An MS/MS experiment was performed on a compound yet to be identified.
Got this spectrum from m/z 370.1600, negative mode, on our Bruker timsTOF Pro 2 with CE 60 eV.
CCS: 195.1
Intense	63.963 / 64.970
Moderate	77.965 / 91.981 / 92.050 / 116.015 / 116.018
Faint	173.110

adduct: [M-H]-
neutral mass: 371.1667
precursor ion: C20H24N3O2S-
fragments: 173.110 C11H13N2-; 116.018 C4H6NOS-; 92.050 C6H6N-; 91.981 CH2NO2S-; 77.965 NO2S-; 64.970 HO2S-; 63.963 O2S-
formula: C20H25N3O2S
rdbe: 10
groups: aniline nitrogen, sulfonamide, benzene ring, pyrrolidine
name: N-[(1-phenylpyrrolidin-3-yl)methyl]-1,2,3,4-tetrahydroisoquinoline-2-sulfonamide
smiles: c1ccc(N2CCC(CNS(=O)(=O)N3CCc4ccccc4C3)C2)cc1
